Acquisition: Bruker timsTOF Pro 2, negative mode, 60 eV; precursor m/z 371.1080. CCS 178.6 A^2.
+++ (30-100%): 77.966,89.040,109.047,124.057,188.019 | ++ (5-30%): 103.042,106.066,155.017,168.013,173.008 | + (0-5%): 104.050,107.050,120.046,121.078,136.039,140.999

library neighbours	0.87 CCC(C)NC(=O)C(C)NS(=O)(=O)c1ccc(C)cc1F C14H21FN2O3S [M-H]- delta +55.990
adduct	[M-H]-
candidate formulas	C12H20N8O2S2 (+0.6 ppm), C16H21FN2O5S (-0.7 ppm), C19H21ClN4S (-6.1 ppm), C25H15F3 (+7.2 ppm), C14H18F2N6O2S (-7.3 ppm); 126 CHNOPSFCl formulas within 10 ppm
formula	C16H21FN2O5S
precursor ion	C16H20FN2O5S-
fragments	188.019 C7H7FNO2S-, 173.008 C7H6FO2S-, 155.017 C7H7O2S-, 109.047 C7H6F-, 106.066 C7H8N-, 89.040 C7H5-, 77.966 NO2S-
smiles	Cc1cc(C(=O)O)c(F)c(S(=O)(=O)N2CCCC(CC(N)=O)CC2)c1
